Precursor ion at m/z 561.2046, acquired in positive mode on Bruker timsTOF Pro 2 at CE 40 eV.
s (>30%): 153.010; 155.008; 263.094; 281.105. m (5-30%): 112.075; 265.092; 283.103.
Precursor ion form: [2M+H]+. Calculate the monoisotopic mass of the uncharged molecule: 280.0979. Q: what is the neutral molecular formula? C14H17ClN2O2. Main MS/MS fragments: 281.105 C14H18ClN2O2+, 263.094 C14H16ClN2O+, 153.010 C8H6ClO+. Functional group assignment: amide; lactam; benzene ring; aryl chloride. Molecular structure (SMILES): Cc1c(Cl)cccc1C(=O)NCC1CCCC(=O)N1.
